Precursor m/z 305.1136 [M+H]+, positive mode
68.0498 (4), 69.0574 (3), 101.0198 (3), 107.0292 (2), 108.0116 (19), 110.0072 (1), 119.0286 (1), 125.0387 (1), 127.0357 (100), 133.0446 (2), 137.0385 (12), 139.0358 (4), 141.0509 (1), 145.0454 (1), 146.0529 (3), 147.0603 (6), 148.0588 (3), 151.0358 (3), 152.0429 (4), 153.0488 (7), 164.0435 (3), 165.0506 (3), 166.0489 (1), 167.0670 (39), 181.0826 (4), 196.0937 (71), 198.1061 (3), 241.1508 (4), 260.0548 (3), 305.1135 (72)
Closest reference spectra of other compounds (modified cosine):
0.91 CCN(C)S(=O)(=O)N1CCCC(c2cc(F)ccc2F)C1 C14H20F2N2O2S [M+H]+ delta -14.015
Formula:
C13H18F2N2O2S
Structure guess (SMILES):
CN(C)S(=O)(=O)N1CCCC(c2cc(F)ccc2F)C1
Instrument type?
Bruker timsTOF Pro 2
Collision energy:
stepped 20/40/60 eV
CCS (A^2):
162.5
